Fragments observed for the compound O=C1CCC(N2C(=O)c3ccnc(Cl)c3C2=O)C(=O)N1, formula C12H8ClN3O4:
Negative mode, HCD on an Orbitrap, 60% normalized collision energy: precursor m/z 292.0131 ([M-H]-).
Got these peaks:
strong, >30% at m/z 180.9800.
medium, 5-30% at m/z 41.9980 [CNO-] 159.0189.
